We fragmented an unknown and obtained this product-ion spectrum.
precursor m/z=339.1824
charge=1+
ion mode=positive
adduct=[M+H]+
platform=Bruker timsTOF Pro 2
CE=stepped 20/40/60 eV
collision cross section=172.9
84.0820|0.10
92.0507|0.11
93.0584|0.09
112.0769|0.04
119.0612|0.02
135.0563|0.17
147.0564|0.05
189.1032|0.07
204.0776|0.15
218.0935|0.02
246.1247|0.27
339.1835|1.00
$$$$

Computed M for [M+H]+: 339.1824 - 1.0073 = 338.1751
Within 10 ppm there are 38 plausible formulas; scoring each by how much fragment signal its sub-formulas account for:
C16H23FN4O3 -0.9 ppm, 100%
C19H22N4O2 +2.5 ppm, 100%
C14H23ClN8 +5.0 ppm, 96%
C12H19FN10O +7.1 ppm, 100%
C16H26N4O2S -7.5 ppm, 100%
Tie-break: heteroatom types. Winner C19H22N4O2 (+2.5 ppm, RDBE 11); runner-up C16H23FN4O3 needs more element kinds.
Peak-by-peak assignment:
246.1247 C13H16N3O2+, loss of C6H7N
204.0776 C10H10N3O2+, loss of C9H13N
189.1032 C11H13N2O+, loss of C8H10N2O
135.0563 C7H7N2O+, loss of C12H16N2O
93.0584 C6H7N+, loss of C13H16N3O2
92.0507 C6H6N+, loss of C13H17N3O2
84.0820 C5H10N+, loss of C14H13N3O2; tetrahydropyridinium (piperidine type)
Substructure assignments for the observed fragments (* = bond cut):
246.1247 *NC(=O)N(C)C1CCCN(c2ccccc2)C1=O
204.0776 *C(=O)C(*)N(C)C(=O)NCc1ccncc1
189.1032 *N(*)C1CCCN(c2ccccc2)C1=O
135.0563 *C(=O)NCc1ccncc1
ID: CN(C(=O)NCc1ccncc1)C1CCCN(c2ccccc2)C1=O  FORMULA: C19H22N4O2
